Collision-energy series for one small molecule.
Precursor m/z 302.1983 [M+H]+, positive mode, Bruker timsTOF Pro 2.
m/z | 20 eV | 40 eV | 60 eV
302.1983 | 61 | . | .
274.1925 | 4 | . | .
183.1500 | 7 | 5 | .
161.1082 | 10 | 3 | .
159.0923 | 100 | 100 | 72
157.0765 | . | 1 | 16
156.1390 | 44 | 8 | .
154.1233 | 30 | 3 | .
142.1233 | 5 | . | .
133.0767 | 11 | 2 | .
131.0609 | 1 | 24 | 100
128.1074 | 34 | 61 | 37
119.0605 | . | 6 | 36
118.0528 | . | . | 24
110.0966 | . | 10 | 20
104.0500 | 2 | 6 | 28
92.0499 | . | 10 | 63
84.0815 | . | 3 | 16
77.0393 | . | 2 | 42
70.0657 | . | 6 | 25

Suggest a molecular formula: C16H23N5O
Canonical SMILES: n1nnn(-c2ccccc2)c1CCCN1CC(C)OC(C)C1
